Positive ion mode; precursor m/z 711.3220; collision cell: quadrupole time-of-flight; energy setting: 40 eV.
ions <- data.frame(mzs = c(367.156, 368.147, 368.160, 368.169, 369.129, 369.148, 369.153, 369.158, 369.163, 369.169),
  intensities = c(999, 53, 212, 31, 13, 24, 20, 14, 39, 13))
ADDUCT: [2M+Na]+
NEUTRAL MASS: 344.1671
FORMULA: C18H24N4OS
FRAGMENTS: 367.156 C18H24N4NaOS+
RDBE: 9
